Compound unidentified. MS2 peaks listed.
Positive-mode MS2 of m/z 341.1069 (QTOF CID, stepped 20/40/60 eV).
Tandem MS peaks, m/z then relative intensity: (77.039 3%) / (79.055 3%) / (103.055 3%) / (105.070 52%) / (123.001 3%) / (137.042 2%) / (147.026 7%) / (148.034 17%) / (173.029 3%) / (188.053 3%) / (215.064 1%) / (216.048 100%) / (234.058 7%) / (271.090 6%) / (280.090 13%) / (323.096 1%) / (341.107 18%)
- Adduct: [M+H]+
- What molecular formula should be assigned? C17H16N4O2S
- What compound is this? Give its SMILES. Cc1ccc(Cc2nc(C(=O)NC3(c4ncon4)CC3)cs2)cc1
